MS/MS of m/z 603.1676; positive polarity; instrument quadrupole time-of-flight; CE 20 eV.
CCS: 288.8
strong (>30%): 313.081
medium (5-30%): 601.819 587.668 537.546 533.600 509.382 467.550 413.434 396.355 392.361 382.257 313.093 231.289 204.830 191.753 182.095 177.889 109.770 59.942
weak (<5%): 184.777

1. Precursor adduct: [2M+Na]+
2. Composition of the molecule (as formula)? C15H15FN2OS
3. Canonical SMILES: Cc1cnccc1-c1ccc(C(=O)N2CCC(F)C2)s1
